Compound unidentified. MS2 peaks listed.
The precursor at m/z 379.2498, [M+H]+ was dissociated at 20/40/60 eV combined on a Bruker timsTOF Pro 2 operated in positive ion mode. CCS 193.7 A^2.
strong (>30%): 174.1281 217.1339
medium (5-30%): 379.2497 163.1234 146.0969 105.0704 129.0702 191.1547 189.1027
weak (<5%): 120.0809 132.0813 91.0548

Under [M+H]+, neutral M equals 379.2498 - 1.0073 = 378.2425 Da.
29 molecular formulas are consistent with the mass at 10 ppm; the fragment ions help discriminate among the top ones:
C23H30N4O +1.5 ppm, 100%
C20H31FN4O2 -1.5 ppm, 100%
C21H35N2O2P -2.9 ppm, 100%
C22H35ClN2O -3.4 ppm, 100%
C20H34N4OS -7.4 ppm, 100%
Tie-break: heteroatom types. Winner C23H30N4O (+1.5 ppm, RDBE 11); runner-up C20H31FN4O2 needs more element kinds.
Consistent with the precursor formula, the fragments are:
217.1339 C13H17N2O+, loss of C10H14N2
174.1281 C12H16N+, loss of C11H15N3O
163.1234 C10H15N2+, loss of C13H16N2O
146.0969 C10H12N+, loss of C13H19N3O
105.0704 C8H9+, loss of C15H22N4O
Structural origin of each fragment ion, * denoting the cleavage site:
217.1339 *C(=O)NC(CN1CCCC1)c1ccccc1
174.1281 *C(CN1CCCC1)c1ccccc1
163.1234 *NCC1NCCc2ccccc21
146.0969 *CC1NCCc2ccccc21
Answer: C23H30N4O, O=C(NCC1NCCc2ccccc21)NC(CN1CCCC1)c1ccccc1
